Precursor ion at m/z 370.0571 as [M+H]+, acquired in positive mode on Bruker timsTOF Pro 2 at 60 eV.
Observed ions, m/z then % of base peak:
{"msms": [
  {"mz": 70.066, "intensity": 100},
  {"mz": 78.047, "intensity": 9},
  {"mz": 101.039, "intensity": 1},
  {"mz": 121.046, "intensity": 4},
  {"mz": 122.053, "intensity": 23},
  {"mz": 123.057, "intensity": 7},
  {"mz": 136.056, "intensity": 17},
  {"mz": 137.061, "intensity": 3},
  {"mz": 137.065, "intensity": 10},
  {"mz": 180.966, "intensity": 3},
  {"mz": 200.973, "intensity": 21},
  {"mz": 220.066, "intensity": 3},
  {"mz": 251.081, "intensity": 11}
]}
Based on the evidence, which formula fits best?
C15H17BrFN3O2
What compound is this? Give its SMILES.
C(=O)(NCCc1cc(Br)ccc1F)N1CC(=O)N(C2CC2)C1
